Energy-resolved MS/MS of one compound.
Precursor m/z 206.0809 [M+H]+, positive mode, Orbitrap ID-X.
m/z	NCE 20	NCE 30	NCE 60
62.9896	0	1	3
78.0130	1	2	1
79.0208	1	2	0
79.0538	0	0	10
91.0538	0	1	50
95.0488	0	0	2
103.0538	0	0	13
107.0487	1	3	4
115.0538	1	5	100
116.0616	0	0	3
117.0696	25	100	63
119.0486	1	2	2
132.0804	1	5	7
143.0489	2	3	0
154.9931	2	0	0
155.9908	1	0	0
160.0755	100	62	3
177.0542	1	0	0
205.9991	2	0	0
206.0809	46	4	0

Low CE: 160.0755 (C10H10NO+) most intense. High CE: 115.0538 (C9H7+) most intense.
1. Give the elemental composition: C11H11NO3
2. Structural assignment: O=C1CC(C(=O)O)(c2ccccc2)CN1
